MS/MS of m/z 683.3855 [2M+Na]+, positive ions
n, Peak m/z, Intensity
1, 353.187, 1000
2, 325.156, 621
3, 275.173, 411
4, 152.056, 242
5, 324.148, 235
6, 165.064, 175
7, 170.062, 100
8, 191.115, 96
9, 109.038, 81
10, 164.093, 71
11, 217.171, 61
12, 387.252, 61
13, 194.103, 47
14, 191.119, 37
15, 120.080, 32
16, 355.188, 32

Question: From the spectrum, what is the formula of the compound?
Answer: C16H30N2O3S
Question: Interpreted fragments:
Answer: 353.187 C16H30N2NaO3S+; 325.156 C14H26N2NaO3S+; 275.173 C14H24N2NaO2+; 170.062 C6H13NNaOS+; 165.064 C6H10N2NaO2+
Question: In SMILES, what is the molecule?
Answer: CCS(=O)C1CCCCC1NC(=O)NCCC1CCCCO1
Question: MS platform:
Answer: Bruker timsTOF Pro 2
Question: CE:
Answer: 60 eV
Question: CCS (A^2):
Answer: 272.8
